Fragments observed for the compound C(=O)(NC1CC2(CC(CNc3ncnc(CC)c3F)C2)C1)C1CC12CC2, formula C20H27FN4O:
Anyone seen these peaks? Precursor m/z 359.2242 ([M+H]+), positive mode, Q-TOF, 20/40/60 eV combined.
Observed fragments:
77.039 (6) (C6H5+)
79.055 (19) (C6H7+)
81.070 (2) (C6H9+)
91.055 (6)
95.050 (4) (C6H7O+)
105.071 (2)
107.086 (4)
112.077 (9) (C6H10NO+)
127.055 (18)
142.078 (42) (C6H9FN3+)
154.078 (21) (C7H9FN3+)
166.078 (2) (C8H9FN3+)
248.156 (8) (C14H19FN3+)
359.225 (100) (C20H28FN4O+)
